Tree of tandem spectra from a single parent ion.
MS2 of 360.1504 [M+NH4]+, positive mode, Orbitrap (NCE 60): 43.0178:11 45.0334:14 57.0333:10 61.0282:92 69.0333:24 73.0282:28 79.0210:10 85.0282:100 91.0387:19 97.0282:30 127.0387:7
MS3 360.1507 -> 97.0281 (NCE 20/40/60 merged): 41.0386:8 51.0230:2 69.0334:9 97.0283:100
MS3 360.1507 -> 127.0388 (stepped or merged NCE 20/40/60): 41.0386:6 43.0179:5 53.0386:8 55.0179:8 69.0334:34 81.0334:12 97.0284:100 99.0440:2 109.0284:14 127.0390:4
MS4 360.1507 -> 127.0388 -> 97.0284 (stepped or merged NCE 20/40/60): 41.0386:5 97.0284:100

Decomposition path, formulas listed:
C12H26NO11+ -(C7H21NO9)-> C5H5O2+
C12H26NO11+ -(C6H19NO8)-> C6H7O3+ -(CH2O)-> C5H5O2+
Elemental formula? C12H22O11. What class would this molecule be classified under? Fatty acyl glycosides. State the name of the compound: Melibiose, pure. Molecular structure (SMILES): OC(C=O)C(O)C(O)C(O)COC1OC(CO)C(O)C(O)C1O.
